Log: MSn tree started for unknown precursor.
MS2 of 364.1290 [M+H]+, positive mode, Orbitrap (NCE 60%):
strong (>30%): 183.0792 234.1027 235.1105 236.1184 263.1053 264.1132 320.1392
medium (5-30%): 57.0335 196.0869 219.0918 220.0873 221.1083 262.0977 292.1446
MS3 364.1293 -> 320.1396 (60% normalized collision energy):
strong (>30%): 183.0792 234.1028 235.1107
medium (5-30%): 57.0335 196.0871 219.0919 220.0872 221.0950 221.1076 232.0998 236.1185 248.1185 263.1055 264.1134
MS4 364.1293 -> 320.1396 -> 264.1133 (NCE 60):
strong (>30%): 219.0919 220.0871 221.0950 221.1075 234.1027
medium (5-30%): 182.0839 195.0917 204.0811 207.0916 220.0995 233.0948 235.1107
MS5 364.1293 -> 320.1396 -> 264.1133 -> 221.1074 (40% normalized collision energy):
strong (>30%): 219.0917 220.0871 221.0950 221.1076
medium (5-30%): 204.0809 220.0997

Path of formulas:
C20H18N3O4+ -(CO2)-> C19H18N3O2+ -(C3H4O)-> C16H14N3O+ -(CHNO)-> C15H13N2+
- Which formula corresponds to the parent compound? C20H17N3O4
- Class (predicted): Alkaloids and derivatives > Camptothecins
- Structure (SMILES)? CCC1(O)C(=O)OCc2c1cc1n(c2=O)Cc2cc3c(N)cccc3nc2-1
- Compound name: 9-Aminocamptothecin
